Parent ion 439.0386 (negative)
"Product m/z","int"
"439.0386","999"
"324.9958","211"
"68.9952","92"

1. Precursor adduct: [M-H]-
2. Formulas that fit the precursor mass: C16H14ClFN6O4S (-2.5 ppm), C17H12N8O3S2 (-3.4 ppm), C23H10FN4O3P (-3.6 ppm), C16H11ClF6N4O2 (-3.6 ppm); 182 CHNOPSFCl formulas within 5 ppm
3. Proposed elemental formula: C16H11ClF6N4O2
4. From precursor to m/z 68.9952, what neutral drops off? C15H10ClF3N4O2
5. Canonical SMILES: Cn1c2c(c(=O)n(C)c1=O)C(C(F)(F)F)(C(F)(F)F)N=C(c1ccc(Cl)cc1)N2
6. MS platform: Orbitrap ID-X
7. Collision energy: 20% (normalized)
